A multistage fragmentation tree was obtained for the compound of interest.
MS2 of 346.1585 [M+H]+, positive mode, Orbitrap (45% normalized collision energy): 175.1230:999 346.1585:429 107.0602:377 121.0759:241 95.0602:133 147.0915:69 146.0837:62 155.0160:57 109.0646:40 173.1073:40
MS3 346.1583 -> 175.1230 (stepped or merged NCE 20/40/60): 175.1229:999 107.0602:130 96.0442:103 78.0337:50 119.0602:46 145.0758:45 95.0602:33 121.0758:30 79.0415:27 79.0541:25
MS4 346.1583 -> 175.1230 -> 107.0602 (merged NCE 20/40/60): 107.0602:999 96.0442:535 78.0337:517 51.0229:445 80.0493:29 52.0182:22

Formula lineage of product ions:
C18H24N3O2S+ -(C7H9NO2S)-> C11H15N2+ -(C5H8)-> C6H7N2+
{"formula": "C18H23N3O2S", "smiles": "S(=O)(=O)(NCC1CCN(c2ccccn2)CC1)c1cccc(C)c1"}
